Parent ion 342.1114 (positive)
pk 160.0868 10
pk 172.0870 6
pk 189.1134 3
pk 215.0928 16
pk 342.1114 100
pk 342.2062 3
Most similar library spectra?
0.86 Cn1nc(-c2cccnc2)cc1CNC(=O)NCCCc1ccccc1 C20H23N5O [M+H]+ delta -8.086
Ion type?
[M+H]+
From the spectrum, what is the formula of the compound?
C17H16ClN5O
What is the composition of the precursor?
C17H17ClN5O+
Fragment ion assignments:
215.0928 C11H11N4O+; 172.0870 C10H10N3+; 160.0868 C9H10N3+
Functional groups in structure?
urea, benzene ring, pyridine, pyrazole, aryl chloride
Tentative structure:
Cn1nc(-c2ccccn2)cc1CNC(=O)Nc1ccccc1Cl
Instrument:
Orbitrap ID-X
Collision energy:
NCE 20%
